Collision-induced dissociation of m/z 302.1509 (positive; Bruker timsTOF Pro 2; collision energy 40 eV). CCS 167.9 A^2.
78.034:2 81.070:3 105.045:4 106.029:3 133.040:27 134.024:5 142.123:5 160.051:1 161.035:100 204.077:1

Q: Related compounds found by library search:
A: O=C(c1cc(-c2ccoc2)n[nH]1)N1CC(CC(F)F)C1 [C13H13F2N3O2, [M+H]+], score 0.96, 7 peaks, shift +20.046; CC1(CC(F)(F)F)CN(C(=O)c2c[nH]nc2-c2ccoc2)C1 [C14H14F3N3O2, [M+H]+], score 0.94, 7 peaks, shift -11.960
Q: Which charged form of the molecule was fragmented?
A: [M+H]+
Q: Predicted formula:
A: C16H19N3O3
Q: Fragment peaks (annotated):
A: 161.035 C8H5N2O2+; 142.123 C8H16NO+; 133.040 C7H5N2O+; 105.045 C6H5N2+
Q: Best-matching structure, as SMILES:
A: O=C(c1cc(-c2ccoc2)n[nH]1)N1CCOCC1C1CCC1
Q: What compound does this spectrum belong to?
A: 3-cyclobutyl-4-[3-(furan-3-yl)-1H-pyrazole-5-carbonyl]morpholine
